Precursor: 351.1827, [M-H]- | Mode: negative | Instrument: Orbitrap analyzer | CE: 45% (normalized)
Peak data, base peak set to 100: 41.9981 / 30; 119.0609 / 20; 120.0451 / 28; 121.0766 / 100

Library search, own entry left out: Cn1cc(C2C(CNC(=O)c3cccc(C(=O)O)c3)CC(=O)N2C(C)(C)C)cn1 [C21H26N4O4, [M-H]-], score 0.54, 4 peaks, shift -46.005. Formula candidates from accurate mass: C20H24N4O2 (+0.1 ppm), C12H25F5N4O2 (+0.6 ppm), C17H25FN4O3 (-3.1 ppm), C13H21FN10O (+4.5 ppm), C17H30F2O3S (+4.6 ppm); 20 CHNOPSFCl formulas within 5 ppm. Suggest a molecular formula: C20H24N4O2. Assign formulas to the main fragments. 121.0766 C7H9N2-; 120.0451 C7H6NO-; 119.0609 C7H7N2-; 41.9981 CNO-. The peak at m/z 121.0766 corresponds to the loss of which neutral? C13H14N2O2. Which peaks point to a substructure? 41.9981 = cyanate. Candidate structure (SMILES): O=C(NC1CCCN(C(=O)c2ccccc2)C1)c1n[nH]c2c1CCCC2.
